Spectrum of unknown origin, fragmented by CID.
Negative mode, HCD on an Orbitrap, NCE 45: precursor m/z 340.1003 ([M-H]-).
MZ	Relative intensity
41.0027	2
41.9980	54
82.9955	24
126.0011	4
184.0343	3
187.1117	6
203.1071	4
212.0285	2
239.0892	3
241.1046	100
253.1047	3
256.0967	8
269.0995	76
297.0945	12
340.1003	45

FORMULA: C19H19NO3S
SMILES: CC(C)(C)c1ccc(C2NC(=O)C(O)=C2C(=O)c2cccs2)cc1
